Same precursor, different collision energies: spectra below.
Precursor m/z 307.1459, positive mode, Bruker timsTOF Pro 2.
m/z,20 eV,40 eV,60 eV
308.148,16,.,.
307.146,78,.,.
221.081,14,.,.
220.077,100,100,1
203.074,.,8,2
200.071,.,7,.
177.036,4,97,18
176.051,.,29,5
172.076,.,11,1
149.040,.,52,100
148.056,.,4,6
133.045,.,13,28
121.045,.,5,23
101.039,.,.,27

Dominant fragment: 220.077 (C12H11FNO2+) at low energy, 149.040 (C9H6FO+) at high energy.
Q: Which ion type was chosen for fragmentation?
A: [M+H]+
Q: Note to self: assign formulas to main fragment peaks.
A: 220.077 C12H11FNO2+; 177.036 C10H6FO2+; 176.051 C10H7FNO+; 149.040 C9H6FO+; 133.045 C9H6F+; 121.045 C8H6F+; 101.039 C8H5+
Q: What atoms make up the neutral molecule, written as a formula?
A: C16H19FN2O3
Q: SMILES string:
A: O=C(NCCN1CCOCC1)C1=Cc2cc(F)ccc2OC1
